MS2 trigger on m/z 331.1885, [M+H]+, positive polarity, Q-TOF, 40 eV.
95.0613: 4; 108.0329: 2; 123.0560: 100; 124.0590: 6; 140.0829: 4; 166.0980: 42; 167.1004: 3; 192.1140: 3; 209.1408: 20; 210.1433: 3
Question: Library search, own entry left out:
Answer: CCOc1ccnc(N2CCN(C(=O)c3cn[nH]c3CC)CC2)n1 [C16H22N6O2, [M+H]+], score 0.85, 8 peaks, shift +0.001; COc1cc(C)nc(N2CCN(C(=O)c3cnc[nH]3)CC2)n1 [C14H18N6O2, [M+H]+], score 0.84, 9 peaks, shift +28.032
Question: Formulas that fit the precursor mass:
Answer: C13H23FN6O3 (-1.0 ppm), C8H24ClFN10O (+1.6 ppm), C16H22N6O2 (+2.4 ppm), C9H27N6O5P (+9.6 ppm); 38 CHNOPSFCl formulas within 10 ppm
Question: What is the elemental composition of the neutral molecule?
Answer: C16H22N6O2
Question: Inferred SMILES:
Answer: CCc1[nH]ncc1C(=O)N1CCN(c2nc(C)cc(OC)n2)CC1
